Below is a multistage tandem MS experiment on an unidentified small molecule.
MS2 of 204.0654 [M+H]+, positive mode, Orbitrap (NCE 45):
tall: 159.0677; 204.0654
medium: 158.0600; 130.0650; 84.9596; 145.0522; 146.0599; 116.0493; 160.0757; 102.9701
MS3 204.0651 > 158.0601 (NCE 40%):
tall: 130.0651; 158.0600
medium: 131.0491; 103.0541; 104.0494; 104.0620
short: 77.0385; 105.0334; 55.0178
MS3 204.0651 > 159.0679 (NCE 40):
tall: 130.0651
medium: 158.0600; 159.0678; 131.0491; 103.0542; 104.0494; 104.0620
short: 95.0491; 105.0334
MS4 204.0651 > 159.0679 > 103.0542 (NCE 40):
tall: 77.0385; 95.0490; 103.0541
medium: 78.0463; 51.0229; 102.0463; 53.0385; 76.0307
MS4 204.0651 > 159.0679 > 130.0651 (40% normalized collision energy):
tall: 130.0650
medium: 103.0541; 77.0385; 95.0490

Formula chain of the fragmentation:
C11H10NO3+ -(CH2O2)-> C10H8NO+
C11H10NO3+ -(CHO2)-> C10H9NO+ -(CHO)-> C9H8N+
FORMULA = C11H9NO3
CLASS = Organoheterocyclic compounds / Quinolines and derivatives
SMILES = O=C(O)Cn1ccc(=O)c2ccccc21
